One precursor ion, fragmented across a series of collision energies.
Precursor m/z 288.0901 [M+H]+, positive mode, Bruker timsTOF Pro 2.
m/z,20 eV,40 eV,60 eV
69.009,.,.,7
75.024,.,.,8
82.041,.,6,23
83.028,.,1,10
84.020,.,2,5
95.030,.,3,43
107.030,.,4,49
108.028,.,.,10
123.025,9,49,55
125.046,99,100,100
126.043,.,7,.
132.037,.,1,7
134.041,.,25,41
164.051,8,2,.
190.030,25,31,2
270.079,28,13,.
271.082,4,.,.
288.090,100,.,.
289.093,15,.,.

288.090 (C13H11FN5O2+) is most intense at low collision energy but is overtaken by 125.046 (C4H5N4O+) at high collision energy.
Proposed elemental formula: C13H10FN5O2
Suggested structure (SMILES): c1(-c2cc(C(=O)Nc3n[nH]c(C)n3)no2)ccccc1F
